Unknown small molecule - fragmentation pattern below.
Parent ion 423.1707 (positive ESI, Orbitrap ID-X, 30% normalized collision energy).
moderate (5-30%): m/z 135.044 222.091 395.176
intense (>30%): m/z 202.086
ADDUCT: [M+H-H2O]+
FORMULA: C27H24N2O4
SMILES: COc1ccc(-c2nc(CN3C(=O)C(O)(c4ccc(C)cc4)c4ccccc43)c(C)o2)cc1
